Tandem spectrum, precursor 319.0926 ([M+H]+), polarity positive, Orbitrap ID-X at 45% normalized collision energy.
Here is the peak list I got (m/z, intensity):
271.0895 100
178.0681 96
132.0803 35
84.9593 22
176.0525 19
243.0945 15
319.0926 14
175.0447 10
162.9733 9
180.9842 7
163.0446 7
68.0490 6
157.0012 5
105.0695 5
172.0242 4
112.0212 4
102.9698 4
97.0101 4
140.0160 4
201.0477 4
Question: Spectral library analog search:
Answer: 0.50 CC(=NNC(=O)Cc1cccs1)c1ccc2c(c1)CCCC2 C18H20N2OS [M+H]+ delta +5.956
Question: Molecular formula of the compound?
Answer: C16H18N2OS2
Question: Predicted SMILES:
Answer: S(C)c1nc2c(c(=O)n1-c1cc(C)cc(C)c1)SC(C)C2
